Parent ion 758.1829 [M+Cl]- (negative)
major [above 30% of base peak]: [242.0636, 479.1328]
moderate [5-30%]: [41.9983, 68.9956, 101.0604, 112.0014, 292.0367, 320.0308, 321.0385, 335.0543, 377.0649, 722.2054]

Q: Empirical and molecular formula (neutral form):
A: C34H36F3NO13
Q: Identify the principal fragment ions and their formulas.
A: 722.2054 C34H35F3NO13-; 112.0014 C2HF3NO-; 101.0604 C5H9O2-; 68.9956 CF3-; 41.9983 CNO-
Q: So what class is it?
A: Phenylpropanoids and polyketides / Anthracyclines
Q: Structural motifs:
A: ester, amide, ketone, phenol, alcohol, methoxy, benzene ring
Q: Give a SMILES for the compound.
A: CCCCC(=O)OCC(=O)C1(O)Cc2c(O)c3c(c(O)c2C(OC2CC(NC(=O)C(F)(F)F)C(O)C(C)O2)C1)C(=O)c1c(OC)cccc1C3=O
Q: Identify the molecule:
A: Valrubicin
Q: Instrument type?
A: Orbitrap ID-X, MSn scans merged into one pseudo-MS2
Q: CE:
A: stepped or merged NCE 15/20/40/60
